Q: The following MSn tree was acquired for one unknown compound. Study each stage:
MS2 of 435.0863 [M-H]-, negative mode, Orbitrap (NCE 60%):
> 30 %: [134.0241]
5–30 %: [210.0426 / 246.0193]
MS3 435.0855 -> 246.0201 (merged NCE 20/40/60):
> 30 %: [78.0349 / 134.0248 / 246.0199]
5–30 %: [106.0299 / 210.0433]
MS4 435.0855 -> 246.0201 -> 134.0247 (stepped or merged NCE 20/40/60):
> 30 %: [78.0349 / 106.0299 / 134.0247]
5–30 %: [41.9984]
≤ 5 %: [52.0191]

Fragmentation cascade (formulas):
C22H16ClN4O4- -(C7H12ClN3O)-> C15H4NO3- -(C8O)-> C7H4NO2-
Question: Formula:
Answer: C22H17ClN4O4
Question: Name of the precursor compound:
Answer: 2-CHLORO-N-(4-{[5-(4-METHOXYPHENYL)-1,3,4-OXADIAZOL-2-YL]METHOXY}PHENYL)PYRIDINE-3-CARBOXAMIDE
Question: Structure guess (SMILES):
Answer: COc1ccc(-c2nnc(COc3ccc(NC(=O)c4cccnc4Cl)cc3)o2)cc1
